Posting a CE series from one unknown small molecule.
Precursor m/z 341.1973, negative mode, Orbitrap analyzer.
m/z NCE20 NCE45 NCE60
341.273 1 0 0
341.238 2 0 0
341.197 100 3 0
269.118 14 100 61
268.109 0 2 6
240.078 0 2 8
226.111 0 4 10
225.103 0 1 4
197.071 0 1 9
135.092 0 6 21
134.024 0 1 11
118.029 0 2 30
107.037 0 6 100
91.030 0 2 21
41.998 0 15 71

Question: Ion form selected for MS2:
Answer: [M-H]-
Question: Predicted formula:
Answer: C19H26N4O2
Question: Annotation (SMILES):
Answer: C1CCCCc2[nH]nc(C(=O)Nc3ccc(OCCN(C)C)cc3)c21
